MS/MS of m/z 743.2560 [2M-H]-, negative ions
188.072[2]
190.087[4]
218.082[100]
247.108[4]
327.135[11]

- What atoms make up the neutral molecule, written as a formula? C19H20N2O6
- Give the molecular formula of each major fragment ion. 327.135 C18H19N2O4-, 247.108 C13H15N2O3-, 218.082 C12H12NO3-
- Annotated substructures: carboxylic acid; amide; lactam; methoxy; benzene ring; furan
- Annotation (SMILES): COc1ccc(CNC(=O)C2CC(=O)N(Cc3ccco3)C2)cc1C(=O)O
- Which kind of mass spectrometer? Bruker timsTOF Pro 2
- Collision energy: 60 eV
- Collision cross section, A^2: 263.2
